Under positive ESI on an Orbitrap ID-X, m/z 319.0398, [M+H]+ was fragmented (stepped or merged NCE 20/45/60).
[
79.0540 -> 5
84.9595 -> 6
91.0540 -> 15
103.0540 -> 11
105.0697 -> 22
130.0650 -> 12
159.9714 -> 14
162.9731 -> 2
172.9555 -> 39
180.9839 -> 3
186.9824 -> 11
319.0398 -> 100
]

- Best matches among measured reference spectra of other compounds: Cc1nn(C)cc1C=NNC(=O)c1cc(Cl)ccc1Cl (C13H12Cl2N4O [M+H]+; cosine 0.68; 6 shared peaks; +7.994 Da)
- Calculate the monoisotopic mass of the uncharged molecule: 318.0327
- Formulas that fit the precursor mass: C17H9F3OS (-0.3 ppm), C11H17ClF2O2S2 (-0.4 ppm), C16H12Cl2N2O (-0.5 ppm), C14H8ClFN4O2 (+1.7 ppm); 47 CHNOPSFCl formulas within 5 ppm
- Give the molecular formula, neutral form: C16H12Cl2N2O
- Major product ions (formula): 186.9824 C7H5Cl2N2+, 105.0697 C8H9+, 91.0540 C7H7+
- The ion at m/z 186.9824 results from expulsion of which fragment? C9H8O
- Can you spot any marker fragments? 91.0540 = benzyl/tropylium
- Structure, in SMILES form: c1ccc(CCc2nnc(-c3ccc(Cl)cc3Cl)o2)cc1
